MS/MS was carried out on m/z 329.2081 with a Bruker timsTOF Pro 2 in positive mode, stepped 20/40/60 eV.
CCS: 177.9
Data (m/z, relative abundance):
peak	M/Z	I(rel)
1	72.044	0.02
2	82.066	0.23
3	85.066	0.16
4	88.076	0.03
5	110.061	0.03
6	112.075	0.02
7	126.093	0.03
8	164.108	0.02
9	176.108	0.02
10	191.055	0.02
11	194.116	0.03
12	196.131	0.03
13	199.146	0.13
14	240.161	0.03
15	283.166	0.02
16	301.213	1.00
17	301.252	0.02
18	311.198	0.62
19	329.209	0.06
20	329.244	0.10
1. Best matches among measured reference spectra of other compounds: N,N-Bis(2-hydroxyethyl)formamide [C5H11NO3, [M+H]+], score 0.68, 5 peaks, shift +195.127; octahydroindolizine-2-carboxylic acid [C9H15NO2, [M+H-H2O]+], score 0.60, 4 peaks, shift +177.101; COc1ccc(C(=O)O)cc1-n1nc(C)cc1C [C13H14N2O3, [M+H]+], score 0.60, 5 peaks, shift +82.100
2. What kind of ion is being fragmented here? [M+H]+
3. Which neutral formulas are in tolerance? C17H24N6O (-1.0 ppm), C19H27F3O (-1.8 ppm), C12H24F4N6 (+2.9 ppm), C10H29N6O4P (+6.2 ppm), C16H31ClF2O2 (+8.4 ppm); 25 CHNOPSFCl formulas within 10 ppm
4. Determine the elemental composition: C17H24N6O
5. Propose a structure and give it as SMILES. CN(C)C1CCN(C(=O)Nc2cnn(Cc3ccccn3)c2)CC1
